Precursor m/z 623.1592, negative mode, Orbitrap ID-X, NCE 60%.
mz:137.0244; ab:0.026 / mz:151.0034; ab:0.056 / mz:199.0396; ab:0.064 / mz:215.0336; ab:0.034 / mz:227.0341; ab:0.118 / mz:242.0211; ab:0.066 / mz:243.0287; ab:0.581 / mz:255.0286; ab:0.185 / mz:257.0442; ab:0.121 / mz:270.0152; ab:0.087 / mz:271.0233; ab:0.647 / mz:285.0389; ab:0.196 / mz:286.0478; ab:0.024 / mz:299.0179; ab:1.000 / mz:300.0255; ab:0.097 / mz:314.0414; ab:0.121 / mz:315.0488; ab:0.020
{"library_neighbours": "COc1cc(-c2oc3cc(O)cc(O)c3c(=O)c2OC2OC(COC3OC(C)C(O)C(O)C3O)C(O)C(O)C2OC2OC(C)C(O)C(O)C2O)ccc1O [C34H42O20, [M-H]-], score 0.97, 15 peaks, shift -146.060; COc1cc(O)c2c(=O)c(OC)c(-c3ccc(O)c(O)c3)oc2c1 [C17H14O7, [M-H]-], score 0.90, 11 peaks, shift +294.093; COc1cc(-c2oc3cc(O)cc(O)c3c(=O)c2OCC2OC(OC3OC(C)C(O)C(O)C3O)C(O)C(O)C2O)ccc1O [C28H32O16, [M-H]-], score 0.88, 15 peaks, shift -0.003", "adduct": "[M-H]-", "neutral_mass": "624.1690", "candidate_formulas": "C18H35F3N2O16S (+0.9 ppm), C44H26ClFO (+1.4 ppm), C28H32O16 (-4.1 ppm), C17H34Cl2F4N8O6S (+4.7 ppm); 523 CHNOPSFCl formulas within 5 ppm", "formula": "C28H32O16", "fragments": "299.0179 C15H7O7-; 285.0389 C15H9O6-; 271.0233 C14H7O6-; 257.0442 C14H9O5-; 255.0286 C14H7O5-", "class": "Flavonoids / Flavonoid glycosides", "np_class": "Shikimates and Phenylpropanoids > Flavonoids > Flavonols", "groups": "phenol; alcohol; methoxy; glycoside; benzene ring", "smiles": "o1c(-c2ccc(O)c(OC)c2)c(OC2OC(CO)C(O)C(O)C2OC2OC(C)C(O)C(O)C2O)c(=O)c2c(O)cc(O)cc12", "name": "Isorhamnetin 3-neohesperidoside", "reported_from": "Calendula officinalis, Zea mays"}
